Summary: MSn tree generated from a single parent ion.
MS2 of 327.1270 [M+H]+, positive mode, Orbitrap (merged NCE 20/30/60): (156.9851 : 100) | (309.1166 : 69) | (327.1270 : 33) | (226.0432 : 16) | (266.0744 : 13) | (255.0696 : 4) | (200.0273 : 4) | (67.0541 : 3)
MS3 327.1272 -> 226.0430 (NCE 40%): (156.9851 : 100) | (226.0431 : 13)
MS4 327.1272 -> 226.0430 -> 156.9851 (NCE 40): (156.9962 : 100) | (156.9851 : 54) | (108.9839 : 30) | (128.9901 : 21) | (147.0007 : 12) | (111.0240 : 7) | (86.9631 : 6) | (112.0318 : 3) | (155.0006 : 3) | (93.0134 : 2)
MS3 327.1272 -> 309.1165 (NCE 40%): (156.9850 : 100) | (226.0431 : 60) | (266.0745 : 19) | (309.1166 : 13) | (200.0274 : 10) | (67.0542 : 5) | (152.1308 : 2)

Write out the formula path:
C16H21ClFN2O2+ -(C5H11NO)-> C11H10ClFNO+ -(C4H7N)-> C7H3ClFO+
C16H21ClFN2O2+ -(H2O)-> C16H19ClFN2O+
FORMULA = C16H20ClFN2O2
SMILES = O=C(c1c(F)cccc1Cl)N1CCN(CC(O)C2CC2)CC1
